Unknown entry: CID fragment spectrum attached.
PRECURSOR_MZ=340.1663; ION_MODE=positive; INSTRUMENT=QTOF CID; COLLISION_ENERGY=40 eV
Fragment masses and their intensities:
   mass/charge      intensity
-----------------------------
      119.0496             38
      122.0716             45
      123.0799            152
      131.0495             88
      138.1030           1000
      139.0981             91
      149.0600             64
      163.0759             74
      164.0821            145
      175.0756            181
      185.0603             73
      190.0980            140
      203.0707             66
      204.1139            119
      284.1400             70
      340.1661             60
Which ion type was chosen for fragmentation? [M+H]+. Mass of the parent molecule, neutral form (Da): 339.1583. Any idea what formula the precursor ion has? C19H22N3O3+. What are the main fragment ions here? 204.1139 C11H14N3O+, 190.0980 C10H12N3O+, 175.0756 C11H11O2+, 164.0821 C8H10N3O+, 163.0759 C10H11O2+, 138.1030 C7H12N3+, 131.0495 C9H7O+, 123.0799 C8H11O+. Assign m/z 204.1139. C11H14N3O+. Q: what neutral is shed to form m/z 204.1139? C8H8O2. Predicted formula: C19H21N3O3. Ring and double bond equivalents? 11. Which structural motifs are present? amide, benzene ring, pyrimidine. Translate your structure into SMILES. CC(C)c1ncc(NC(=O)C2CC2c2ccc3c(c2)OCCO3)cn1.
